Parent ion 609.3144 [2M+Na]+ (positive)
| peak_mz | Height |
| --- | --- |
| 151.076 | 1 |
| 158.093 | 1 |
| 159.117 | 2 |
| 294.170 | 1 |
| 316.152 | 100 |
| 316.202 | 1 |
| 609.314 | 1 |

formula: C16H23NO4
precursor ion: C32H46N2NaO8+
fragments: 316.152 C16H23NNaO4+
smiles: COc1ccc(CNC(=O)C2CCCOC2C)c(OC)c1
instrument: Bruker timsTOF Pro 2
collision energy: 20/40/60 eV combined
ccs: 247.7
